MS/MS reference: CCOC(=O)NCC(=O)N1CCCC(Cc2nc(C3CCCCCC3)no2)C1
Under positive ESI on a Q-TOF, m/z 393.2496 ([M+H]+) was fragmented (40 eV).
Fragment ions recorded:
mz,intensity
264.208,289
209.092,99
168.114,30
139.123,951
126.092,999
109.065,25
108.081,30
102.055,234
97.102,33
83.049,30
CCS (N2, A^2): 192.1
